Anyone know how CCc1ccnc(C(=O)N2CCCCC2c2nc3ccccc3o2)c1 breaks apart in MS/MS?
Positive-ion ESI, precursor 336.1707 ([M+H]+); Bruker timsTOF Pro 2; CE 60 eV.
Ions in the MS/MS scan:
+++ > 30 % | 106.066
++ 5–30 % | 124.077	79.055	77.040
+ ≤ 5 % | 132.046
Collision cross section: 182.4
